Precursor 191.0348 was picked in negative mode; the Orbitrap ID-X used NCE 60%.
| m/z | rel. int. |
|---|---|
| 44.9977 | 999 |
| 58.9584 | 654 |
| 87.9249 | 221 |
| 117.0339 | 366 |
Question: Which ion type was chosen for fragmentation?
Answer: [M-H]-
Question: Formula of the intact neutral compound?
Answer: C10H8O4
Question: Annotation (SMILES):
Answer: COc1c(C(=O)O)oc2ccccc12
